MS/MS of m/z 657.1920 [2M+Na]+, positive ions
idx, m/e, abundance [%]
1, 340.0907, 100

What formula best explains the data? C15H15N3O5. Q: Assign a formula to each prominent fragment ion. 340.0907 C15H15N3NaO5+. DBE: 10. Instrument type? Bruker timsTOF Pro 2. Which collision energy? stepped 20/40/60 eV. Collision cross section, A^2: 251.2.
